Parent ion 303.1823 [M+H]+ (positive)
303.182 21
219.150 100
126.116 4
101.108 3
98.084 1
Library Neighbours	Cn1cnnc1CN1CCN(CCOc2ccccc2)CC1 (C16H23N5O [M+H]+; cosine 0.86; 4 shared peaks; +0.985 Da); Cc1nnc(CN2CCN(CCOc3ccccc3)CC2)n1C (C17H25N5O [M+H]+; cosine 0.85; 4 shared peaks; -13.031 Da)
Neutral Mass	302.1743
Candidate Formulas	C11H25F3N4S (-0.6 ppm), C8H24ClFN8O (+1.5 ppm), C16H22N4O2 (+2.5 ppm), C14H27N2O3P (-3.0 ppm), C16H30OS2 (+4.0 ppm); 16 CHNOPSFCl formulas within 10 ppm
Formula	C16H22N4O2
Precursor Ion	C16H23N4O2+
Fragments	219.150 C13H19N2O+; 126.116 C7H14N2+
Groups	tertiary amine, benzene ring, piperazine
Smiles	C1CN(Cc2nnc(C)o2)CCN1CCOc1ccccc1
Instrument	Bruker timsTOF Pro 2
Collision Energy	20 eV
Ccs	170.7
